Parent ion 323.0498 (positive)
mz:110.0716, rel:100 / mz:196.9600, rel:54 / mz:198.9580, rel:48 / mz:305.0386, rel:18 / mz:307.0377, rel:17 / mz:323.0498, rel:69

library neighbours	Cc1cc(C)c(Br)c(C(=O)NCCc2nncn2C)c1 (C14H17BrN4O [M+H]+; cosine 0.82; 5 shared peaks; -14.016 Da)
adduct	[M+H]+
formula	C13H15BrN4O
fragments	305.0386 C13H14BrN4+; 196.9600 C8H6BrO+; 110.0716 C5H8N3+
neutral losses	H2O (water) to 305.0386
smiles	Cc1cc(Br)ccc1C(=O)NCCc1nncn1C
instrument	Bruker timsTOF Pro 2
collision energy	20 eV
ccs	169.2
